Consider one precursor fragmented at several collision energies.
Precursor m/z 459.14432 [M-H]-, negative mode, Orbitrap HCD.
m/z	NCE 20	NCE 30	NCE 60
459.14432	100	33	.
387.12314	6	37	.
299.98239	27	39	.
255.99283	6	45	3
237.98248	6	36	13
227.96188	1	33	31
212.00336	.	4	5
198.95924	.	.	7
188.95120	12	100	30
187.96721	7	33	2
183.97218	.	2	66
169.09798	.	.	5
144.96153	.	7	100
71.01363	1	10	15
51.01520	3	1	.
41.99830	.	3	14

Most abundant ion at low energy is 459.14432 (C21H29Cl2N2O5-); at high energy it is 144.96153 (C6H3Cl2-).
Exercise: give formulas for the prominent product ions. 387.12314 C18H25Cl2N2O3-, 299.98239 C12H8Cl2NO4-, 255.99283 C11H8Cl2NO2-, 237.98248 C11H6Cl2NO-, 227.96188 C9H4Cl2NO2-, 187.96721 C7H4Cl2NO-, 183.97218 C8H4Cl2N-, 144.96153 C6H3Cl2-. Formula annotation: C21H30Cl2N2O5. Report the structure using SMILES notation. CCCCCN(CCCOC)C(=O)C(CCC(=O)O)NC(=O)c1ccc(Cl)c(Cl)c1. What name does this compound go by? Loxiglumide.
